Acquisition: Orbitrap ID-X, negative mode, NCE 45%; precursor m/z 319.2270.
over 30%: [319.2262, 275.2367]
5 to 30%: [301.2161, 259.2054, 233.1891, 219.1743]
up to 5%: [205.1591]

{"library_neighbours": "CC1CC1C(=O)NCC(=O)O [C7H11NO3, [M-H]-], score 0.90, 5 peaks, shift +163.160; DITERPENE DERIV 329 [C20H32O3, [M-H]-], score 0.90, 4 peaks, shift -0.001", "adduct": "[M-H]-", "formula": "C20H32O3", "precursor_ion": "C20H31O3-", "smiles": "CC1=C(CCC(C)CC(=O)O)C2(C)CCCC(C)(C)C2CC1=O"}
